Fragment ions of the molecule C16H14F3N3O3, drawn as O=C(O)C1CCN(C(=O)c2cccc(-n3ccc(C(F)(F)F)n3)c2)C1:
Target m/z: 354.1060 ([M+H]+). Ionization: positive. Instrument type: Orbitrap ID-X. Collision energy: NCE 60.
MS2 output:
strong (>30%): 191.0413 211.0476 239.0426
medium (5-30%): 134.0597 142.0523 149.0706 184.0367 229.0583
